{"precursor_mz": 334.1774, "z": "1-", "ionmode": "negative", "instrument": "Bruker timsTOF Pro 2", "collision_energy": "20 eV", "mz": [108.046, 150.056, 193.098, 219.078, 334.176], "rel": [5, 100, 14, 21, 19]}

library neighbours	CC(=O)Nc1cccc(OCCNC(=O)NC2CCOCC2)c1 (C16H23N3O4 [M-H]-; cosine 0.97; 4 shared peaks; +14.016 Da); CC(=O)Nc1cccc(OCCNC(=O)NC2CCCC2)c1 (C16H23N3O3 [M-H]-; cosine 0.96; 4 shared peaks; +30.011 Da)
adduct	[M-H]-
formula	C17H25N3O4
smiles	CC(=O)Nc1cccc(OCCNC(=O)NC2CCC(O)CC2)c1
name	N-[3-(2-{[(4-hydroxycyclohexyl)carbamoyl]amino}ethoxy)phenyl]acetamide
